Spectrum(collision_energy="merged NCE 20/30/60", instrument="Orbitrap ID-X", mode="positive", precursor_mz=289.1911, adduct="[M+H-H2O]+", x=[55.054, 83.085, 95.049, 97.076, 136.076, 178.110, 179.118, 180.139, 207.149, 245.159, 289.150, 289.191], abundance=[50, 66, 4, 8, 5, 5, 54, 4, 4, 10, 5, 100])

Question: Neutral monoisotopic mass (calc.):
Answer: 306.1943
Question: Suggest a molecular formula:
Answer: C17H26N2O3
Question: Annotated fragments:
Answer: 207.149 C12H19N2O+; 180.139 C11H18NO+; 179.118 C10H15N2O+; 178.110 C10H14N2O+; 136.076 C8H10NO+; 97.076 C5H9N2+; 83.085 C6H11+; 55.054 C4H7+
Question: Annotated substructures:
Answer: amide; alcohol; tertiary amine; piperazine; furan
Question: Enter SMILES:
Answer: c1ccc(C(O)CN2CCN(C(=O)C3CCCCC3)CC2)o1
